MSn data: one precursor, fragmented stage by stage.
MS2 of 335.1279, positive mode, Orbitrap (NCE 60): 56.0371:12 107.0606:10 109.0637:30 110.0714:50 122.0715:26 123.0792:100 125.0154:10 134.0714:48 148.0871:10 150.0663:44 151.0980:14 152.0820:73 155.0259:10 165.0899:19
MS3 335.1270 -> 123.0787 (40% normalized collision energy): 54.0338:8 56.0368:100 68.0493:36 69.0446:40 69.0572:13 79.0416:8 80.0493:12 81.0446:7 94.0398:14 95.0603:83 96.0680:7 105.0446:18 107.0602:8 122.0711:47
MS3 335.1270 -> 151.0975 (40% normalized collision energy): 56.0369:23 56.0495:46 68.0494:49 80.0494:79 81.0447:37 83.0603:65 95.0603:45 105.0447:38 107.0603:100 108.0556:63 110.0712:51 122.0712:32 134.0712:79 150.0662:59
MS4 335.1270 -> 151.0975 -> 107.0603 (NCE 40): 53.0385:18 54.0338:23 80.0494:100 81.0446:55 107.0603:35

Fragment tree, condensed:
C16H20ClN4O2+ -(C10H11ClNO2)-> C6H9N3+
C16H20ClN4O2+ -(C9H9ClO2)-> C7H11N4+ -(CH4N2)-> C6H7N2+
Ion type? [M+H]+. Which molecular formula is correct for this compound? C16H19ClN4O2. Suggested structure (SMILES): Cc1cc(Cl)ccc1OCC(=O)Nc1cn[nH]c1C1CCNC1.
